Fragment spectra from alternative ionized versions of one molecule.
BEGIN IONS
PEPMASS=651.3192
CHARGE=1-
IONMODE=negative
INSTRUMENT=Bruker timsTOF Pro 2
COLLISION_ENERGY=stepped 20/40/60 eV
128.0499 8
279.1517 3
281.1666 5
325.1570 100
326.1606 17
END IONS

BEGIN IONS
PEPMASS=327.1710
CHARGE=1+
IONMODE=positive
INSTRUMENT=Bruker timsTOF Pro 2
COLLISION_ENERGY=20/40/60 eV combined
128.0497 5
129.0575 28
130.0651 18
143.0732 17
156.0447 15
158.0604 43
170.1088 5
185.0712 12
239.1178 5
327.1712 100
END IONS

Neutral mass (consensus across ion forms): 326.1632 from 651.3192 as [2M-H]-; 326.1637 from 327.1710 as [M+H]+
MolecularFormula: C19H22N2O3. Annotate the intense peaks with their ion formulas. from the [M+H]+ precursor, 185.0712 C11H9N2O+, 158.0604 C10H8NO+, 156.0447 C10H6NO+, 130.0651 C9H8N+, 129.0575 C9H7N+. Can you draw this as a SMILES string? CC(C)(C(=O)O)C1CCCN(C(=O)c2cccc3cnccc23)C1. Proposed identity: 2-[1-(isoquinoline-5-carbonyl)piperidin-3-yl]-2-methylpropanoic acid.
